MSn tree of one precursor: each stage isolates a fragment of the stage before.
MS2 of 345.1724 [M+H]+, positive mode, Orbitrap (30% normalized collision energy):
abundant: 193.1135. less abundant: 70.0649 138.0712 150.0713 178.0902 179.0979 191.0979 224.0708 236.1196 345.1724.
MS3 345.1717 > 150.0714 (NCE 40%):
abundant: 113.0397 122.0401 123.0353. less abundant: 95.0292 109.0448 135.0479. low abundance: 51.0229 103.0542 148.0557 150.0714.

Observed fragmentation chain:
C18H22FN4O2+ -(C9H13N3O2)-> C9H9FN+
{"formula": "C18H21FN4O2", "smiles": "CC(=NNC(=O)CN1CCN(c2ccc(F)cc2)CC1)c1ccco1"}
